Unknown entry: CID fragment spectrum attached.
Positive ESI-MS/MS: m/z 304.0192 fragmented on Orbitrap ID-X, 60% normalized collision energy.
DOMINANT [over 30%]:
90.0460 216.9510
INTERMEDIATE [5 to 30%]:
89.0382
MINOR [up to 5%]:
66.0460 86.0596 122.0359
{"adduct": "[M+H]+", "fragments": "216.9510 C7H6I+; 90.0460 C7H6+; 89.0382 C7H5+", "neutral_losses": "C4H9NO (morpholine) to 216.9510", "formula": "C11H14INO", "smiles": "Ic1ccc(CN2CCOCC2)cc1", "name": "4-(4-Iodobenzyl)morpholine"}
